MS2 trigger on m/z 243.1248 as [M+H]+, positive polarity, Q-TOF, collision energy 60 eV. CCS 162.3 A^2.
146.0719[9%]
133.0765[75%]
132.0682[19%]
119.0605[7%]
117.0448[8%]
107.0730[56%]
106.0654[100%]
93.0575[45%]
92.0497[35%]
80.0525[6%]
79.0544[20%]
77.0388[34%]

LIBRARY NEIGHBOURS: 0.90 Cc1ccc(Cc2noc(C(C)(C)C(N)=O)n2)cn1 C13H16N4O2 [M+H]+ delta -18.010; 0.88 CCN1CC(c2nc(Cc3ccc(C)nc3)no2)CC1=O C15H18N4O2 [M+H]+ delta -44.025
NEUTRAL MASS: 242.1168
CANDIDATE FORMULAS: C13H14N4O (+3.1 ppm), C9H19FO6 (+4.0 ppm), C12H19ClN2O (-4.4 ppm); 13 CHNOPSFCl formulas within 10 ppm
FORMULA: C13H14N4O
GROUPS: nitrile, pyridine
SMILES: Cc1ccc(Cc2noc(C(C)(C)C#N)n2)cn1
